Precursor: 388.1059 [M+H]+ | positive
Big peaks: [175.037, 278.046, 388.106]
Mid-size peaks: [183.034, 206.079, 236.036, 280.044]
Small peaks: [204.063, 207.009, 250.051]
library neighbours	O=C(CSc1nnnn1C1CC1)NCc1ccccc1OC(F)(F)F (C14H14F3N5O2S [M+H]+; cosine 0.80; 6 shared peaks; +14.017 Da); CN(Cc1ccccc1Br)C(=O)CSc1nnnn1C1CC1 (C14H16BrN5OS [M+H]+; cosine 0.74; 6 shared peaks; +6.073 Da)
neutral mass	387.0977
candidate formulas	C15H16F3N5O2S (+2.4 ppm), C9H18F5N5O4S (-3.5 ppm), C11H16F3N5O7 (-4.0 ppm), C14H24ClFNO6P (-7.1 ppm), C9H21F4N5O3S2 (-9.2 ppm); 150 CHNOPSFCl formulas within 10 ppm
formula	C15H16F3N5O2S
precursor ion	C15H17F3N5O2S+
groups	amide; thioether; benzene ring; trifluoromethyl
name	2-[(1-cyclopropyl-1H-1,2,3,4-tetrazol-5-yl)sulfanyl]-N-methyl-N-{[2-(trifluoromethoxy)phenyl]methyl}acetamide
smiles	CN(Cc1ccccc1OC(F)(F)F)C(=O)CSc1nnnn1C1CC1
instrument	Bruker timsTOF Pro 2
collision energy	20 eV
ccs	179.4
